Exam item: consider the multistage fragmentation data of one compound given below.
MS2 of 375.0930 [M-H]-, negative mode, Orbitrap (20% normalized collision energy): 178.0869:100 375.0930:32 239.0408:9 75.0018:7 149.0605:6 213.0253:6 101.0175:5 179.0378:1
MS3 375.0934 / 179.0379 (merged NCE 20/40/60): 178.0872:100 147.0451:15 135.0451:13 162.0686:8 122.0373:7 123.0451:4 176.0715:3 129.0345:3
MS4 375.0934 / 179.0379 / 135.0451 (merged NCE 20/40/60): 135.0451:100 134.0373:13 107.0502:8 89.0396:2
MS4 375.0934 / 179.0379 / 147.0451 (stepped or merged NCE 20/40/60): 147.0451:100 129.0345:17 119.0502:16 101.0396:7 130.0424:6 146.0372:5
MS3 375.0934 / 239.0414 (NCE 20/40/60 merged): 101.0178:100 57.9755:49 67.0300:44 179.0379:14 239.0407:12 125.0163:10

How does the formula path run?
C19H20ClN2O2S-, minus C8H8O2 gives C11H12ClN2S-
1. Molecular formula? C19H21ClN2O2S
2. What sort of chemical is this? Benzazepines
3. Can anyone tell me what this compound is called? TO0A0464
4. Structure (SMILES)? Oc1cc2c(cc1O)CN(C(=S)NCCc1ccc(Cl)cc1)CCC2
